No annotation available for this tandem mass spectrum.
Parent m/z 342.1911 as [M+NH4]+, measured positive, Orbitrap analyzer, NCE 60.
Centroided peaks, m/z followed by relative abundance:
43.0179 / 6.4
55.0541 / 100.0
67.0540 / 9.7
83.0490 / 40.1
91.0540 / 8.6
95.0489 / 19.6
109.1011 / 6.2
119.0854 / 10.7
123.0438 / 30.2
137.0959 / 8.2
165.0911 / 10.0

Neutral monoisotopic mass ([M+NH4]+): 342.1911 - 18.0338 = 324.1573 Da
Formula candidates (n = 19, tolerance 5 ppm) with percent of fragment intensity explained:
C17H24O6 0.0 ppm, 100%
C11H17FN10O +0.6 ppm, 84%
C18H28OS2 -2.7 ppm, 84%
C18H25FO2S +4.1 ppm, 100%
C18H20N4O2 -4.2 ppm, 100%
Tied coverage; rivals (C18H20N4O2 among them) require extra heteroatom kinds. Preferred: C17H24O6, 0.0 ppm, RDBE 6.
Interpreting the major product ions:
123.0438 C7H7O2+, loss of C10H21NO4
119.0854 C9H11+, loss of C8H17NO6
95.0489 C6H7O+, loss of C11H21NO5
83.0490 C5H7O+, loss of C12H21NO5
55.0541 C4H7+, loss of C13H21NO6
What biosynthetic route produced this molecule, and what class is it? Terpenoids; Sesquiterpenoids
Candidate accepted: CC=C(C)C(=O)OC1C=C(CO)C(=O)C(OC(C)=O)C1C(C)C, C17H24O6.
Without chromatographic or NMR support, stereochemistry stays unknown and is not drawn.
